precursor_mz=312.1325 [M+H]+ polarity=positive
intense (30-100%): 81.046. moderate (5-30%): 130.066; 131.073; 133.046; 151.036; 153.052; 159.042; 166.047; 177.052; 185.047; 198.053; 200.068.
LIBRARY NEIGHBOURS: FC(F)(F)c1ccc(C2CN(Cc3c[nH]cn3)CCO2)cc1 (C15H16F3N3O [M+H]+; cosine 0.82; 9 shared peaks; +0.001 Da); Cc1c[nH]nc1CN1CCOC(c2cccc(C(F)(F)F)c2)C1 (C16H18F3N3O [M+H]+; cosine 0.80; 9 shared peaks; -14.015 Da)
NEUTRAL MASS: 311.1245
FORMULA: C15H16F3N3O
SMILES: C(F)(F)(F)c1ccc(C2CN(Cc3cc[nH]n3)CCO2)cc1
INSTRUMENT: Bruker timsTOF Pro 2
COLLISION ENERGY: 60 eV
CCS: 172.7
